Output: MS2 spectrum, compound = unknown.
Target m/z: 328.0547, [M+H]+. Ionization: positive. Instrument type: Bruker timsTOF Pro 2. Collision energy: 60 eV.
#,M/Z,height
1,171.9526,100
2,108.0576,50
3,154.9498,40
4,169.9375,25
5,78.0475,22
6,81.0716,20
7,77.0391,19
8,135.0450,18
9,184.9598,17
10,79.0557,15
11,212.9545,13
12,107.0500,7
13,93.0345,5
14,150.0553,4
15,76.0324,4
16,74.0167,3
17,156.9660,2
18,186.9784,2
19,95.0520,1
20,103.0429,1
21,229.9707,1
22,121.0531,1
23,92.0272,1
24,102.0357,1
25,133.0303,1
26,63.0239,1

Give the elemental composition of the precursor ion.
C14H19BrNO3+
Note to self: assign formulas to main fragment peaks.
171.9526 C6H5BrO+; 169.9375 C6H3BrO+; 154.9498 C6H4Br+; 135.0450 C8H7O2+; 108.0576 C7H8O+; 81.0716 C6H9+; 78.0475 C6H6+; 77.0391 C6H5+
m/z 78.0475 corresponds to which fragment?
C6H6+
Anything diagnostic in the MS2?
135.0450 = methylenedioxybenzyl or methoxybenzoyl, 77.0391 = phenyl
Elemental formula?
C14H18BrNO3
Groups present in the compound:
amide, alcohol, methoxy, benzene ring, aryl bromide
Structure, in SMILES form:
c1(C(=O)NC2CCC(O)CC2)cc(OC)ccc1Br
